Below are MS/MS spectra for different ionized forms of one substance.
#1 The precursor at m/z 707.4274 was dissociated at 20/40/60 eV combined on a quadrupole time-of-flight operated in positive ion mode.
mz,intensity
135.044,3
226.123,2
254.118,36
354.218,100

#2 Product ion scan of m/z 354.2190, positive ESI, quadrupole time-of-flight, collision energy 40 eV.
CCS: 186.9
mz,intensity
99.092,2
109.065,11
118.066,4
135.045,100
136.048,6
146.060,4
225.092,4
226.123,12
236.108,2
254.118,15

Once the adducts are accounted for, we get 353.2101 from 707.4274 as [2M+H]+; 353.2117 from 354.2190 as [M+H]+.
Q: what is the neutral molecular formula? C21H27N3O2
Fragment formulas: from the [M+H]+ precursor, 254.118 C16H16NO2+; 226.123 C15H16NO+; 135.045 C8H7O2+; 118.066 C8H8N+; 109.065 C7H9O+
Q: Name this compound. N-({4-[(4-methylpiperazin-1-yl)methyl]phenyl}methyl)-4H,5H,6H-cyclopenta[c]furan-1-carboxamide
In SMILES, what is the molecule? CN1CCN(Cc2ccc(CNC(=O)c3occ4c3CCC4)cc2)CC1
